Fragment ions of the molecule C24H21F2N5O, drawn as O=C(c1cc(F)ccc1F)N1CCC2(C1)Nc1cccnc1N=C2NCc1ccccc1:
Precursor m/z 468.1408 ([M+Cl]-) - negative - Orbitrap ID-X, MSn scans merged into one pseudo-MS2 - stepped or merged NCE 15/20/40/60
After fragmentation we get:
- Dominant [above 30% of base peak]: 41.9983 113.0208 118.0411 263.1298 432.1639
- Intermediate [5-30%]: 93.0146 158.0723 183.0676 211.0623 325.0898 327.1060
